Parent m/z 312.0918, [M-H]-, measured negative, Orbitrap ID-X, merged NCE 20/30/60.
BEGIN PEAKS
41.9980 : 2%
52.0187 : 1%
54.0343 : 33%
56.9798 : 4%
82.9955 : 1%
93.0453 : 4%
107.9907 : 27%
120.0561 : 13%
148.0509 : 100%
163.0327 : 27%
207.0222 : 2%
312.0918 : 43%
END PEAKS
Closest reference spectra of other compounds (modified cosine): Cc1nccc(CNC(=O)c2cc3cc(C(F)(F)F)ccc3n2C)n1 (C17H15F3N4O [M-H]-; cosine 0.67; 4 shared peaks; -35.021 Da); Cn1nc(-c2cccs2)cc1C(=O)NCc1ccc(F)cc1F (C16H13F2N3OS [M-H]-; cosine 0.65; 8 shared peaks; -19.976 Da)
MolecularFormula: C15H15N5OS
Any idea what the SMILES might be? Cc1cc(CNC(=O)c2cc(-c3cccs3)nn2C)ncn1
